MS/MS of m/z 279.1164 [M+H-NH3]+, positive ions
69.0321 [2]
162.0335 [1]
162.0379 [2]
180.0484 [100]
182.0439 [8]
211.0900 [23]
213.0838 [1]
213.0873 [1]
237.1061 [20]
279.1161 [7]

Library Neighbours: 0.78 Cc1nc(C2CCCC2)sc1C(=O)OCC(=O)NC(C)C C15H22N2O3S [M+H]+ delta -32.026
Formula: C14H21N3O2S
Groups: amide, thiazole
Smiles: CC(CC(N)=O)N(C)C(=O)c1scnc1C1CCCC1
Instrument: Bruker timsTOF Pro 2
Collision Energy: 20 eV
Ccs: 162.5
